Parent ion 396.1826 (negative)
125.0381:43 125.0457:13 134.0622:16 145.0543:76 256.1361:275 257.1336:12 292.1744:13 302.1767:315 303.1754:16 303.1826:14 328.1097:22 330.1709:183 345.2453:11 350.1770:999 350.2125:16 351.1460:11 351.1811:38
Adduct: [M+HCOO]-
Neutral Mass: 351.1846
Formula: C19H26FNO4
Smiles: CCOC1CC(NC(=O)COc2cc(C)ccc2F)C12CCOCC2
Name: N-[(1R,3R)-3-ethoxy-7-oxaspiro[3.5]nonan-1-yl]-2-(2-fluoro-5-methylphenoxy)acetamide
Instrument: Bruker timsTOF Pro 2
Collision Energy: 20 eV
Ccs: 191.4
